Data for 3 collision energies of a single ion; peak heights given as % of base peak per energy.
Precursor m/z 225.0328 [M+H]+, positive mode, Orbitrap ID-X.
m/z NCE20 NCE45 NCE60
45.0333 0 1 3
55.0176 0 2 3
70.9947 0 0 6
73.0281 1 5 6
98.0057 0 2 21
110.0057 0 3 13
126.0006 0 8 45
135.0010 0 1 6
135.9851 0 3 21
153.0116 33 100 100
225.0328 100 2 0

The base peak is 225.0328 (C9H9N2O3S+) when the collision energy is low and 153.0116 (C6H5N2OS+) when it is high.
fragments: 153.0116 C6H5N2OS+; 135.9851 C6H2NOS+
formula: C9H8N2O3S
smiles: O=C(O)CCn1cnc2ccsc2c1=O
